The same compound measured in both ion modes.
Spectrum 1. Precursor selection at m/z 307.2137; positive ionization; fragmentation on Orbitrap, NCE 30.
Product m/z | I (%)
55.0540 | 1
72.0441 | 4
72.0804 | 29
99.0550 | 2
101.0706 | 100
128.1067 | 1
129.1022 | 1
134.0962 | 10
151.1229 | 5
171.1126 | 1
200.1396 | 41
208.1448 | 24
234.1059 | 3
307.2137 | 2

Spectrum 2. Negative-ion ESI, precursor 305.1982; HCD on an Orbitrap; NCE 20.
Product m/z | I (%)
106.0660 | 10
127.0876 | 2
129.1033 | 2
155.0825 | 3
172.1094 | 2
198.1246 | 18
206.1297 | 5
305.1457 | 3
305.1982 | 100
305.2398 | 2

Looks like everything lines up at 306.2064 from 307.2137 as [M+H]+, 306.2055 from 305.1982 as [M-H]- neutral.
Formula: C16H26N4O2
Fragments: from the [M-H]- precursor, 206.1297 C11H16N3O-, 198.1246 C9H16N3O2-, 106.0660 C7H8N-
Smiles: c1ccccc1N(C)CCNC(=O)CNC(=O)C(N)C(C)C
